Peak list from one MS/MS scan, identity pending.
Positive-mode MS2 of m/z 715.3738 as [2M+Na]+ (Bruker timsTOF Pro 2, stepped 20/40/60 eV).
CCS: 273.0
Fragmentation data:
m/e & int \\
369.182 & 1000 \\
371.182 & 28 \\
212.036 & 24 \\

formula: C16H30N2O4S
smiles: CC(C)COC1CCN(C(=O)NCC2(CS(C)(=O)=O)CC2)CC1
